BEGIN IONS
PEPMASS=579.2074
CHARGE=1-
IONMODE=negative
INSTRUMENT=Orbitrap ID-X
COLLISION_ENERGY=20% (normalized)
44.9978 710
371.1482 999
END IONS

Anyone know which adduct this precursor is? [M+HCOO]-. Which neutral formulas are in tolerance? C21H43O9PS2 (+1.1 ppm), C25H40Cl2N2O4S (+1.1 ppm), C27H34O11 (-1.7 ppm), C22H42ClF2N2O2PS2 (+1.9 ppm), C21H40Cl2N2O9 (-3.5 ppm); 215 CHNOPSFCl formulas within 5 ppm. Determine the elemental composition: C27H34O11. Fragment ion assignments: 371.1482 C21H23O6-; 44.9978 CHO2-. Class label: Lignans, neolignans and related compounds > Lignan glycosides. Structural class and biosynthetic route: Shikimates and Phenylpropanoids > Lignans > Furofuranoid lignans. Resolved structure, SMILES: c1cc(OC2OC(CO)C(O)C(O)C2O)c(OC)cc1C1OCC2C(c3ccc(OC)c(OC)c3)OCC12. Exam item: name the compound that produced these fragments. Phillyrin.
